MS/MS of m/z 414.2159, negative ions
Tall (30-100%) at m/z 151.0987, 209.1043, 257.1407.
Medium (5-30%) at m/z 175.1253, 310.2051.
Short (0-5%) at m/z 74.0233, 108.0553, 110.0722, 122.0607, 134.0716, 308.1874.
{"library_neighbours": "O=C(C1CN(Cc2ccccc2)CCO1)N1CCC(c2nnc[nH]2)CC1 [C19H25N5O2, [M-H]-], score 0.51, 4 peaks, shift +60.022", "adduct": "[M+HCOO]-", "formula": "C20H27N5O2", "fragments": "310.2051 C18H24N5-; 257.1407 C14H17N4O-; 175.1253 C11H15N2-; 151.0987 C7H11N4-; 122.0607 C7H8NO-", "smiles": "Cc1nc2n(n1)CC(NCc1ccccc1OCC(=O)NCC1CC1)CC2", "instrument": "Bruker timsTOF Pro 2", "collision_energy": "40 eV", "ccs": "204.3"}
